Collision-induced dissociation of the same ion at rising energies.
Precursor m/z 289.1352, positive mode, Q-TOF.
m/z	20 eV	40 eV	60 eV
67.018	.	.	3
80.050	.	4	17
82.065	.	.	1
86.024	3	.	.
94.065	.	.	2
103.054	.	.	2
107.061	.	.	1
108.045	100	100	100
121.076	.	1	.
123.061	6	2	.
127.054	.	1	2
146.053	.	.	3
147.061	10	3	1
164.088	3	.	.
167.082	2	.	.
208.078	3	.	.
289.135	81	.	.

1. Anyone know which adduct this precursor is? [M+H]+
2. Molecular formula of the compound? C16H17FN2O2
3. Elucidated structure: Cc1[nH]ccc1C(=O)N1CC(O)CC1c1ccc(F)cc1
